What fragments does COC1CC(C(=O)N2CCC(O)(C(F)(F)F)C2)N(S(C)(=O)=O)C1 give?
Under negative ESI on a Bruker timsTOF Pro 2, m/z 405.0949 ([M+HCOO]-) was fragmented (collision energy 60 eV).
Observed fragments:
>30%: m/z 78.985 134.999 211.110
5-30%: m/z 63.962 84.045 93.996 112.039 179.082
